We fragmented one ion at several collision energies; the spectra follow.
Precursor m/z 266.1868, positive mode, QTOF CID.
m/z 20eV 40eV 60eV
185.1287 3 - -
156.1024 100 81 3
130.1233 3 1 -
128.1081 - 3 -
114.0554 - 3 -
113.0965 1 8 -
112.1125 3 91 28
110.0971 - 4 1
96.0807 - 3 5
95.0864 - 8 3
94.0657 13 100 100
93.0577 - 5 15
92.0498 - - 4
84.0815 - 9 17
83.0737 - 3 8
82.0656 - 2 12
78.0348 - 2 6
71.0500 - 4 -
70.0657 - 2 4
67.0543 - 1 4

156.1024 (C8H14NO2+) rules the low-energy spectrum, and 94.0657 (C6H8N+) rules the high-energy one.
{"adduct": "[M+H]+", "fragments": "156.1024 C8H14NO2+; 112.1125 C7H14N+; 94.0657 C6H8N+; 93.0577 C6H7N+; 84.0815 C5H10N+; 82.0656 C5H8N+", "formula": "C14H23N3O2", "smiles": "CCC1(CO)CCCN1C(=O)NCc1cccn1C"}
